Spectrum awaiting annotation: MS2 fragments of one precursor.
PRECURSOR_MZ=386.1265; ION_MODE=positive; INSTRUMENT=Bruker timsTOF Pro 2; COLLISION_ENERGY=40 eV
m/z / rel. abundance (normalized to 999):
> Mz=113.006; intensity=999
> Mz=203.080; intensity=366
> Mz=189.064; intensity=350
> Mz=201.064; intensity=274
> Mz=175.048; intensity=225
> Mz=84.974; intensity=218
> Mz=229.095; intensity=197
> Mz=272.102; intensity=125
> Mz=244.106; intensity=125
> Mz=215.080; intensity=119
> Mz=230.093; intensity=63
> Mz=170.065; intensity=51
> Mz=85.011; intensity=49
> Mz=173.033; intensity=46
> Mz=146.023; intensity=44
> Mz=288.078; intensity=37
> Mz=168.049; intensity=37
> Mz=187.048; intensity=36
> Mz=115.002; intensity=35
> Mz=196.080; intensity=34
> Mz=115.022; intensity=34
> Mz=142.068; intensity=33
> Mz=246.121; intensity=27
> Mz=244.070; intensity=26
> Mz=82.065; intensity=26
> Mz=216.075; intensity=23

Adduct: [M+H]+
Formula: C16H18F3N5OS
Groups: amide, aniline nitrogen, pyridine, trifluoromethyl
Smiles: CCc1nnsc1C(=O)N1CCCN(c2ccc(C(F)(F)F)cn2)CC1
